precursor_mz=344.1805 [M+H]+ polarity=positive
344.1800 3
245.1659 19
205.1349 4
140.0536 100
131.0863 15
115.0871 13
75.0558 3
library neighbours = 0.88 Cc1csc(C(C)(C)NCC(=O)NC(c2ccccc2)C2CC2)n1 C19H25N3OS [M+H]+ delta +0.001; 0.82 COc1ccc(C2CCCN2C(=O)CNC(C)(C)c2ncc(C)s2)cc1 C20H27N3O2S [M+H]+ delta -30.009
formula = C19H25N3OS
precursor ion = C19H26N3OS+
smiles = Cc1csc(C(C)(C)NCC(=O)NC2(c3ccccc3)CCC2)n1
instrument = Bruker timsTOF Pro 2
collision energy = 20 eV
ccs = 182.6
